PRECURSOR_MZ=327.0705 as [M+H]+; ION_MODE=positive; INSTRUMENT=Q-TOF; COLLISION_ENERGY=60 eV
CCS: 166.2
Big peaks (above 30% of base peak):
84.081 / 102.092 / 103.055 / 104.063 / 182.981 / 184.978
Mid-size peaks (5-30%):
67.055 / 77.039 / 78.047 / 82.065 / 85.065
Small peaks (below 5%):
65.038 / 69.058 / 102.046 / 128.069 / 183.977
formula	C14H19BrN2O2
smiles	Cc1cccc(CNC(=O)N2CCCC2CO)c1Br
name	(2R)-N-[(2-bromo-3-methylphenyl)methyl]-2-(hydroxymethyl)pyrrolidine-1-carboxamide
